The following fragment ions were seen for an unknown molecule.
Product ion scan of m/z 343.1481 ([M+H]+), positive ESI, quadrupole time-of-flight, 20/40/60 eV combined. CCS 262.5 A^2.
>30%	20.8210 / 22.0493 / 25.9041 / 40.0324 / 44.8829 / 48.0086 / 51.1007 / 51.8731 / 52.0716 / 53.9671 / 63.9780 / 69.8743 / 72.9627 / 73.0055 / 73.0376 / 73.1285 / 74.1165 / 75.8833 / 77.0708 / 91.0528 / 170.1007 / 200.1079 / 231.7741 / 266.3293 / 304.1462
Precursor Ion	C19H23N2O2S+
Formula	C19H22N2O2S
Smiles	Cc1ccc(CN(C(=O)CS(=O)c2ccc(C)cn2)C2CC2)cc1
